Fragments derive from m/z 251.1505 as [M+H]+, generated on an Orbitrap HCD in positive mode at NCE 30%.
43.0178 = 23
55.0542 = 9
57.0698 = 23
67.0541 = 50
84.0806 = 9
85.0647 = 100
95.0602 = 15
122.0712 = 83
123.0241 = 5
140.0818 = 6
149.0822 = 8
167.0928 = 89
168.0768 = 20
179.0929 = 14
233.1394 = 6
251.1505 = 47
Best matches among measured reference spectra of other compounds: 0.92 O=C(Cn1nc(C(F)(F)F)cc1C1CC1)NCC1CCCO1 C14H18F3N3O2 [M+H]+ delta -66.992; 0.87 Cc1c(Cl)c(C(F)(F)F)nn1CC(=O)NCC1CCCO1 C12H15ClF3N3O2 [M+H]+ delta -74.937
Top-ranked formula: C12H18N4O2
Seeing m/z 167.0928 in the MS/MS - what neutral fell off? C5H8O
Annotated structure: CNc1nc(C)cc(C(=O)NCC2CCCO2)n1
